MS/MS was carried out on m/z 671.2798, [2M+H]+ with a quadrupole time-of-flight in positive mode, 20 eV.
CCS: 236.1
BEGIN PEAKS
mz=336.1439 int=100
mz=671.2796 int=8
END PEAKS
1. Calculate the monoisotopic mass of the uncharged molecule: 335.1358
2. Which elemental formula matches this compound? C16H16F3N5
3. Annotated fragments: 336.1439 C16H17F3N5+
